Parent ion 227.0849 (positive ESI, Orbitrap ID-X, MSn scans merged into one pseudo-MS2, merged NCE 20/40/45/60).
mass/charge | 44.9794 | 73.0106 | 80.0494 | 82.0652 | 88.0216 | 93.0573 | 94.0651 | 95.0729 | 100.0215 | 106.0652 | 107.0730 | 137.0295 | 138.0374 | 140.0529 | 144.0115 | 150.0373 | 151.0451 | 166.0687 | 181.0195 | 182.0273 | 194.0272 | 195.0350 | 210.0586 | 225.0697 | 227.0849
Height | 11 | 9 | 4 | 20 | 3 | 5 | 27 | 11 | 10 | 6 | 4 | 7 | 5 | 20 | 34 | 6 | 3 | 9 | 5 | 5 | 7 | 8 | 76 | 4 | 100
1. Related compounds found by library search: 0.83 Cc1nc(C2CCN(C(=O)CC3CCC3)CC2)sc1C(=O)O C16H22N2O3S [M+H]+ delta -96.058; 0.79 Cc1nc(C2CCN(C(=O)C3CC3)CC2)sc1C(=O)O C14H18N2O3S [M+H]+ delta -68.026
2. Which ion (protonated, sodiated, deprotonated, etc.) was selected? [M+H]+
3. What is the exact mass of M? 226.0776
4. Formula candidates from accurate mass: C10H14N2O2S (+0.1 ppm), C8H8F2N6 (-1.0 ppm), C9H16ClFO3 (+1.9 ppm); 9 CHNOPSFCl formulas within 5 ppm
5. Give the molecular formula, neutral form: C10H14N2O2S
6. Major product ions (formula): 210.0586 C10H12NO2S+, 195.0350 C9H9NO2S+, 166.0687 C9H12NS+, 144.0115 C5H6NO2S+, 140.0529 C7H10NS+, 137.0295 C7H7NS+, 100.0215 C4H6NS+, 82.0652 C5H8N+
7. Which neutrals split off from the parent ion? H3N (ammonia) to 210.0586
8. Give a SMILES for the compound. Cc1nc(C2CCNCC2)sc1C(=O)O
